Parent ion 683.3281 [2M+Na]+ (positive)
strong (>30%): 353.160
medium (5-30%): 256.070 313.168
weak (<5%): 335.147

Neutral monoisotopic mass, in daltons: 330.1692. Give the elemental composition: C17H22N4O3. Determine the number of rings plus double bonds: 9. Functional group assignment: amide; alcohol; methoxy; benzene ring. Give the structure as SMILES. COc1ccc(-n2nnc(C(=O)N(C)CC(O)C3CC3)c2C)cc1. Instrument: Bruker timsTOF Pro 2. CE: 60 eV. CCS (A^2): 261.4.
